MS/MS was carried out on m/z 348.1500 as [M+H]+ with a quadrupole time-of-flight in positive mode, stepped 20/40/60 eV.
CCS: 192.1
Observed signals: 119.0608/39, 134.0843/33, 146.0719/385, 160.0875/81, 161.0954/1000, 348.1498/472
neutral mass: 347.1416
precursor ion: C16H22N5O2S+
fragments: 160.0875 C9H10N3+; 146.0719 C8H8N3+
formula: C16H21N5O2S
rdbe: 9
groups: aniline nitrogen, sulfonamide, benzene ring, imidazole
smiles: Cc1nc2cc(NS(=O)(=O)c3cn(CC(C)C)cn3)ccc2n1C
